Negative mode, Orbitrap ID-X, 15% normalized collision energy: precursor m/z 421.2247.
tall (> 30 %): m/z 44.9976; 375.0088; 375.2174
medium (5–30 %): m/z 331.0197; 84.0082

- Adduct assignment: [M+HCOO]-
- exact_mass_neutral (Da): 376.2263
- Assigned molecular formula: C23H28N4O
- Key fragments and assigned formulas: 375.2174 C23H27N4O-
